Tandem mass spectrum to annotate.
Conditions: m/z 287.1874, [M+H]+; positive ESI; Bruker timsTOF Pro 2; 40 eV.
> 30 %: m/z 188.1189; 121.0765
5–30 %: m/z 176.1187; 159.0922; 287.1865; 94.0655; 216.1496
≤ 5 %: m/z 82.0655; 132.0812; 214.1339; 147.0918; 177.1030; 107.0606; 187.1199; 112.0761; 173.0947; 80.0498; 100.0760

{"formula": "C16H22N4O", "smiles": "N(CC)C(=O)C1CN(c2nc(C3CC3)nc3c2CCC3)C1"}
